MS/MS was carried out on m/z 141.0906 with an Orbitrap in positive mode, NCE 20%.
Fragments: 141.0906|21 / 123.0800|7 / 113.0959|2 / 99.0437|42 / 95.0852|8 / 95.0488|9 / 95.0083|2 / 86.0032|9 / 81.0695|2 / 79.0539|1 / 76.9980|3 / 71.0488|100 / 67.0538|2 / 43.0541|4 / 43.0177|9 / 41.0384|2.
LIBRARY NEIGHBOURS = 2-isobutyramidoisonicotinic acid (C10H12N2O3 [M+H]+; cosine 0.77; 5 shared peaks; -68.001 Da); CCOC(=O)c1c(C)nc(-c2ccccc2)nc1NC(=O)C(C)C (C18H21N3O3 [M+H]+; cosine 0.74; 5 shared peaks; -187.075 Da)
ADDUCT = [M+H-H2O]+
FORMULA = C8H14O3
GROUPS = carboxylic acid
SMILES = CC(CC1CCCO1)C(=O)O
